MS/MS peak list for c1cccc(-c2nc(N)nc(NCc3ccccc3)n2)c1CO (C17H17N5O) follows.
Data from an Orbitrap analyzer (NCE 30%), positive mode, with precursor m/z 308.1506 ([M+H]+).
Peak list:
INTENSE: m/z 91.054 [C7H7+]; 290.140 [C17H16N5+]
MODERATE: m/z 133.076; 158.071 [C9H8N3+]
FAINT: m/z 199.085 [C10H9N5+]
